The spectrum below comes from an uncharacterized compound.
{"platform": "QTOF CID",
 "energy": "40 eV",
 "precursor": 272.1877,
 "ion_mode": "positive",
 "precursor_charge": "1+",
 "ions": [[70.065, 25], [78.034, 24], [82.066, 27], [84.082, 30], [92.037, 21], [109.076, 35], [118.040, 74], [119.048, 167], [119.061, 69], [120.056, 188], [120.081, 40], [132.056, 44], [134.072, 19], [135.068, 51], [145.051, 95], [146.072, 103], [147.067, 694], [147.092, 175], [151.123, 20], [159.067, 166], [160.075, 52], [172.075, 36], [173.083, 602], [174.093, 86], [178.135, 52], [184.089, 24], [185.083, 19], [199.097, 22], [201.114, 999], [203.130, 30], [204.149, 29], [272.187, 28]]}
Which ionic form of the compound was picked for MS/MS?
[M+H]+
Precursor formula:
C15H22N5+
m/z 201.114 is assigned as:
C11H13N4+
Which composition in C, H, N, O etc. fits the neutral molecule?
C15H21N5
Sum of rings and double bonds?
8
Suggested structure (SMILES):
c1cn2nc(N3CCCC(N4CCCC4)C3)ccc2n1
Name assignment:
1-{imidazo[1,2-b]pyridazin-6-yl}-3-(pyrrolidin-1-yl)piperidine
